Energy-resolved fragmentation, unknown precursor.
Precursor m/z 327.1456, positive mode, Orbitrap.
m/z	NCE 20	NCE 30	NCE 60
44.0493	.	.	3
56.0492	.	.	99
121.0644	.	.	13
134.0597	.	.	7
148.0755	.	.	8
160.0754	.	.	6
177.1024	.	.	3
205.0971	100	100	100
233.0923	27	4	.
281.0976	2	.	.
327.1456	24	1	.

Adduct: [M+H]+
Fragments: 233.0923 C12H13N2O3+, 205.0971 C11H13N2O2+, 121.0644 C8H9O+, 56.0492 C3H6N+
Formula: C17H18N4O3
Smiles: COc1ccccc1N1CCN(CC(=O)Nc2cccnc2)C1=O
